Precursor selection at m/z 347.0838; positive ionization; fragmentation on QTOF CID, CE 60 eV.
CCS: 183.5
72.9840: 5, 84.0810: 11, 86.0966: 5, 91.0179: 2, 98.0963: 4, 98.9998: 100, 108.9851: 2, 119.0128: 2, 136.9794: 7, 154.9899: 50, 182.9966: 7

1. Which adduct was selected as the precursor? [M+H]+
2. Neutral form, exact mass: 346.0754
3. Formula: C14H19ClN2O4S
4. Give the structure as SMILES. COC(=O)c1ccc(S(=O)(=O)NCCN2CCCC2)cc1Cl
